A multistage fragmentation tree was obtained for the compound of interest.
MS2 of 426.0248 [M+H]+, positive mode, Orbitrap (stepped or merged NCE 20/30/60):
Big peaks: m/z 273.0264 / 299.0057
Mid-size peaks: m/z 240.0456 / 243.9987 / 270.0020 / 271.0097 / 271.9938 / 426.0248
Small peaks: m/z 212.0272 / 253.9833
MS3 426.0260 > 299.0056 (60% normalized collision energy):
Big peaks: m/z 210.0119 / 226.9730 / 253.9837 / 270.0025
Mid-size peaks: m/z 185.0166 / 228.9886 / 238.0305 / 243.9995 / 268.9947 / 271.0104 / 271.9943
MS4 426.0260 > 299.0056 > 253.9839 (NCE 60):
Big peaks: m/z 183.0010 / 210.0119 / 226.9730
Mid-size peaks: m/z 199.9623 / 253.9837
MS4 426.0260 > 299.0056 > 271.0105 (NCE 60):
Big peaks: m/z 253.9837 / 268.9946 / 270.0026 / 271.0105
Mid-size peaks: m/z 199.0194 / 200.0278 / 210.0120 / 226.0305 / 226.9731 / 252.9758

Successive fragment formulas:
C19H13ClN5OS2+ -(C6H6ClN)-> C13H7N4OS2+ -(CH3NO)-> C12H4N3S2+
C19H13ClN5OS2+ -(C6H6ClN)-> C13H7N4OS2+ -(CO)-> C12H7N4S2+
Question: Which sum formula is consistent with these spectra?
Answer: C19H12ClN5OS2
Question: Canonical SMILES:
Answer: N#Cc1c(N)nc2sc(C(=O)Nc3ccc(Cl)cc3)c(N)c2c1-c1cccs1
